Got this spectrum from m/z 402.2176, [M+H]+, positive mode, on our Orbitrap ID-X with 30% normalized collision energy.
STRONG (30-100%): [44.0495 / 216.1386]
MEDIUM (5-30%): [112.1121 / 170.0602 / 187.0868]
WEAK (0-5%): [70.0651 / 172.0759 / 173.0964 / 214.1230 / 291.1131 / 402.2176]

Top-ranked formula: C25H27N3O2. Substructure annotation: amide, tertiary amine, benzene ring, pyridine, piperidine. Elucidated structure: Cc1nc2ccccc2cc1C(=O)NC1CC2(CCN(C)CC2)Oc2ccccc21.
